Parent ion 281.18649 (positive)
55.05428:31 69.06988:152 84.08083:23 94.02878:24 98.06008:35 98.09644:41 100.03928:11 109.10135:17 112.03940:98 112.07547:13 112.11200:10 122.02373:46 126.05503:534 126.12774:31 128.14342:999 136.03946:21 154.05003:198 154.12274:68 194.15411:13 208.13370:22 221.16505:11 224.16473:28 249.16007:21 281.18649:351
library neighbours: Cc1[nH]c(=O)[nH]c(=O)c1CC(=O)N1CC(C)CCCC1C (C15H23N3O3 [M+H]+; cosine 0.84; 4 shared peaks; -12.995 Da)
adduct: [M+H]+
formula: C15H24N2O3
fragments: 154.12274 C9H16NO+; 154.05003 C7H8NO3+; 128.14342 C8H18N+; 126.05503 C6H8NO2+; 122.02373 C6H4NO2+; 112.03940 C5H6NO2+; 98.09644 C6H12N+; 69.06988 C5H9+
groups: amide; methoxy
smiles: CCC1CCCN(C(=O)CCc2cc(OC)no2)CC1
instrument: Orbitrap ID-X
collision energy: NCE 30%
